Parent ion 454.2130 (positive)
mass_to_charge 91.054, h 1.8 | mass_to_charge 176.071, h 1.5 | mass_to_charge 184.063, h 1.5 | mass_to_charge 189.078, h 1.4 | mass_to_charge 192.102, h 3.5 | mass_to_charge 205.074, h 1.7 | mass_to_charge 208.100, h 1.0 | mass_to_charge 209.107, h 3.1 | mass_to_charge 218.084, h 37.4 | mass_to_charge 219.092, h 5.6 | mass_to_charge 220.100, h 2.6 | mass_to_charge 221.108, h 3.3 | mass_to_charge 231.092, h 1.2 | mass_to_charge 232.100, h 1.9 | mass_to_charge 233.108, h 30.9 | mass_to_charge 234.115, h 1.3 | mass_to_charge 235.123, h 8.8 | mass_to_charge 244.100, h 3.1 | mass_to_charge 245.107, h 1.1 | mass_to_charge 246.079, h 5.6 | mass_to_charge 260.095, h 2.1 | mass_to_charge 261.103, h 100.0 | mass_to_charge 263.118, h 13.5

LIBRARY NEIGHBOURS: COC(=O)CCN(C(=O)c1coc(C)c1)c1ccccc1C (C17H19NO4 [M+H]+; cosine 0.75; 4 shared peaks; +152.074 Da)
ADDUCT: [M+H]+
CANDIDATE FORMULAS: C28H27N3O3 (+1.1 ppm), C16H27F4N9S (+2.4 ppm), C14H33F2N5O7S (-2.5 ppm), C18H33FN3O7P (+3.8 ppm); 79 CHNOPSFCl formulas within 5 ppm
FORMULA: C28H27N3O3
CLASS: Substituted pyrroles
NAME: SIS3 free base
SMILES: COc1cc2c(cc1OC)CN(C(=O)C=Cc1c(-c3ccccc3)n(C)c3ncccc13)CC2
INSTRUMENT: Orbitrap ID-X
COLLISION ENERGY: NCE 60%
